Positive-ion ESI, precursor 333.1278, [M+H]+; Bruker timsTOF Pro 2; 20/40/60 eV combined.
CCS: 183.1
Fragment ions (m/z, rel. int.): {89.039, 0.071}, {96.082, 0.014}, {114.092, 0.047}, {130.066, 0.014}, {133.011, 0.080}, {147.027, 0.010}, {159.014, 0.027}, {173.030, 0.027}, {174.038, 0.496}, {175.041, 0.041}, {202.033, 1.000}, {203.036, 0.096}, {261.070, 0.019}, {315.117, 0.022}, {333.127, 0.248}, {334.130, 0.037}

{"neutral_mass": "332.1195", "precursor_ion": "C17H21N2O3S+", "fragments": "202.033 C11H8NOS+, 174.038 C10H8NS+, 89.039 C7H5+", "formula": "C17H20N2O3S", "rdbe": "9", "groups": "amide; alcohol; benzene ring; pyrrolidine; thiazole", "smiles": "Cc1nc(-c2ccc(C(=O)N3CC(O)CC3(C)CO)cc2)cs1"}
